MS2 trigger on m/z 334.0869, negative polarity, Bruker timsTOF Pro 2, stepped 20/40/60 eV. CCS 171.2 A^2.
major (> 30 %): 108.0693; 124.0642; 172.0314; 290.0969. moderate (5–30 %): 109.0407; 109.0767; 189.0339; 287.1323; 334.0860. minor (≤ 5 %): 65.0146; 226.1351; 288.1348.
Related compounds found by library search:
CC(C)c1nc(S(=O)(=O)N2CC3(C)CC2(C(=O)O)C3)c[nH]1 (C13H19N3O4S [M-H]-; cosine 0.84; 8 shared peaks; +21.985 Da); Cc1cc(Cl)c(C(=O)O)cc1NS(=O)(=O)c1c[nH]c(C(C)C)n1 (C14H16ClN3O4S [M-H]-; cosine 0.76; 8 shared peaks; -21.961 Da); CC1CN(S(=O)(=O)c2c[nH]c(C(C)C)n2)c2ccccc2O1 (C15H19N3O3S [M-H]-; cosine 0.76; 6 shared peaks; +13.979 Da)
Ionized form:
[M-H]-
Write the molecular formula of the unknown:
C15H17N3O4S
Detected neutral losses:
CO2 (carbon dioxide) to 290.0969
Ring/double-bond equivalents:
9
Contained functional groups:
carboxylic acid; aniline nitrogen; sulfonamide; benzene ring; imidazole
Connectivity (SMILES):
C(C)(C)c1nc(S(=O)(=O)N2CCc3cccc(C(=O)O)c32)c[nH]1
